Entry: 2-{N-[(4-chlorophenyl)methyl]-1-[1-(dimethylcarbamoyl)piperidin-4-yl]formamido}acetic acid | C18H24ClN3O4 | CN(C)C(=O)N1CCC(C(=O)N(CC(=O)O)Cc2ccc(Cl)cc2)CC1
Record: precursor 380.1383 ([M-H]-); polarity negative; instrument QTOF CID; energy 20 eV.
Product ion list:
TALL [30-100%]: 380.139 [C18H23ClN3O4-], 336.149 [C17H23ClN3O2-] | MEDIUM [5-30%]: 197.130 [C10H17N2O2-], 198.033 [C9H9ClNO2-], 180.022 [C9H7ClNO-], 125.017 [C7H6Cl-], 279.127 [C15H20ClN2O-] | SHORT [0-5%]: 318.138 [C17H21ClN3O-], 321.126, 218.075 [C13H13ClN-], 210.126 [C10H16N3O2-]
Ion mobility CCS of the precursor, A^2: 201.0
